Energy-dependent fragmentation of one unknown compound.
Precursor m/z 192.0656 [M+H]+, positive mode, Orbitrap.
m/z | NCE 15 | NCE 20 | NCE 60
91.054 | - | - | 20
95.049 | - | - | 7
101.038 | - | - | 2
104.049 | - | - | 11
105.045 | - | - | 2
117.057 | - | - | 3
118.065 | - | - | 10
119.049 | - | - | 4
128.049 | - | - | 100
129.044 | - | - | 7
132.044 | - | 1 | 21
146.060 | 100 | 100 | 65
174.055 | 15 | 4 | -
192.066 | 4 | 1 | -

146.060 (C9H8NO+) dominates at low energy and 128.049 (C9H6N+) at high energy.
Question: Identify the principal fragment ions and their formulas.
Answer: 174.055 C10H8NO2+, 146.060 C9H8NO+, 132.044 C8H6NO+, 128.049 C9H6N+, 104.049 C7H6N+, 91.054 C7H7+
Question: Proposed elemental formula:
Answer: C10H9NO3
Question: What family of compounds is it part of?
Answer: Organoheterocyclic compounds / Indoles and derivatives
Question: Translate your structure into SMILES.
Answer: O=C(O)CC1C(=O)Nc2ccccc21
Question: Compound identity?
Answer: Oxindole-3-acetic acid
